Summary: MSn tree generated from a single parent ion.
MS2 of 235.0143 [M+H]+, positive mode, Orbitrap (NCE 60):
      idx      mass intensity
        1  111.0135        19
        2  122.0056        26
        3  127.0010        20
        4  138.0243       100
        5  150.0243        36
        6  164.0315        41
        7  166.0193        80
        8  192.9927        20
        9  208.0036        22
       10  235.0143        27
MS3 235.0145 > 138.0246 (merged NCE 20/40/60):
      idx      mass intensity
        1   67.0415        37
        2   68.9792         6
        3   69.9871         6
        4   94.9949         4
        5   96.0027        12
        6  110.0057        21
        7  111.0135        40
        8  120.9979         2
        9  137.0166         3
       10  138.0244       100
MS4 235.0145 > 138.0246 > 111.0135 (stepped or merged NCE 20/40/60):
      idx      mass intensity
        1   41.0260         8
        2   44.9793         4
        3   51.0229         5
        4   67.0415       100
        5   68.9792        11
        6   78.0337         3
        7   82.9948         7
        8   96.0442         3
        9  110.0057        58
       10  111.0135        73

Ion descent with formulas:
C8H6F3N2OS+ -(C2F3O)-> C6H6N2S+ -(CHN)-> C5H5NS+
formula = C8H5F3N2OS
smiles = Nc1nc2ccc(OC(F)(F)F)cc2s1
name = riluzole
